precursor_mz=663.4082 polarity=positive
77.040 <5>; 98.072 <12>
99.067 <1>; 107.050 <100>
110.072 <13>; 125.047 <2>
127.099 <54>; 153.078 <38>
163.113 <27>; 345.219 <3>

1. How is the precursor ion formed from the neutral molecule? [2M+H]+
2. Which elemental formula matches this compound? C17H25N5O2
3. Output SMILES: c1(CNC(=O)NCc2ccc(OCC(C)C)cc2)nncn1CC
4. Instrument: Bruker timsTOF Pro 2
5. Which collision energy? 60 eV
6. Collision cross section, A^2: 259.8
